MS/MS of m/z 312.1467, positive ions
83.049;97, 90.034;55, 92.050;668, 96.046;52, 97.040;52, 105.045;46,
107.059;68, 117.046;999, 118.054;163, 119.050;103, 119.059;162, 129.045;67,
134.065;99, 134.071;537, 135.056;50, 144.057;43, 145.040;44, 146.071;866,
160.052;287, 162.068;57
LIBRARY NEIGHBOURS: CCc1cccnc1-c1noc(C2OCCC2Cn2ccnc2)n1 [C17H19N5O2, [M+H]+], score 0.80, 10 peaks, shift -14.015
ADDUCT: [M+H]+
FORMULA: C16H17N5O2
FRAGMENTS: 146.071 C8H8N3+; 117.046 C7H5N2+; 92.050 C6H6N+
RDBE: 11
GROUPS: pyridine, imidazole
SMILES: Cc1ncccc1-c1noc(C2OCCC2Cn2ccnc2)n1
INSTRUMENT: Bruker timsTOF Pro 2
COLLISION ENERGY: 40 eV
CCS: 173.2
